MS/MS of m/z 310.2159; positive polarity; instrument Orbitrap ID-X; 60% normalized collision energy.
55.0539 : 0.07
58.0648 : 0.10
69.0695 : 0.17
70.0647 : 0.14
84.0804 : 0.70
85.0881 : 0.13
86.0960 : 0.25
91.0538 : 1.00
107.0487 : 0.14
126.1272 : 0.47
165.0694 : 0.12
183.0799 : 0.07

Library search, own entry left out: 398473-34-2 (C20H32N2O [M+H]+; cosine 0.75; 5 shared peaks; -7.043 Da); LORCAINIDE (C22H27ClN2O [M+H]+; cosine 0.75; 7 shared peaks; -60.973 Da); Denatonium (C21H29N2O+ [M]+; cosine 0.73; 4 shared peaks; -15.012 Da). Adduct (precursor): [M+H]+. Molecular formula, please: C21H27NO. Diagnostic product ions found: 91.0538 = benzyl/tropylium, 84.0804 = tetrahydropyridinium (piperidine type). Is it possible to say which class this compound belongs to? Benzenoids > Benzene and substituted derivatives > Diphenylmethanes. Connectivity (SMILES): CC(COc1ccccc1Cc1ccccc1)N1CCCCC1. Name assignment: Benproperine.
